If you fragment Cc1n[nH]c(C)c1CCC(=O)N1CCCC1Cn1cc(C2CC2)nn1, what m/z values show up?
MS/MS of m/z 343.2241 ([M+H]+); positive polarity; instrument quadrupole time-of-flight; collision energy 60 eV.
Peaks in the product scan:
Ion m/z = 84.0814; 109.0768; 126.0920
RelativeIntensity = 28; 100; 35
